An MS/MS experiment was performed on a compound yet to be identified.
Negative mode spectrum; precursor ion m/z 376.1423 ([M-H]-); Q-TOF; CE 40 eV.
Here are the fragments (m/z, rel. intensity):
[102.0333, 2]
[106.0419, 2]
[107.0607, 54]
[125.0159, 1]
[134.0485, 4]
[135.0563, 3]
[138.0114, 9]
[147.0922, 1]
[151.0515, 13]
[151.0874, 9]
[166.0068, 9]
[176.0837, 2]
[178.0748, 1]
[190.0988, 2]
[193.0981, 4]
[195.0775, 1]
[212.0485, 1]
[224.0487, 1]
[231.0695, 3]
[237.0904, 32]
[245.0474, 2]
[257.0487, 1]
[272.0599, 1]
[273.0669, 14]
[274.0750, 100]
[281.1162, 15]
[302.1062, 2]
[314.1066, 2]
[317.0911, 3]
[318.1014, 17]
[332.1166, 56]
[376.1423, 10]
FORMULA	C19H24ClN3O3
SMILES	CC1Cc2c(C(=O)N(CCCO)Cc3cccc(Cl)c3)n[nH]c2C(C)O1
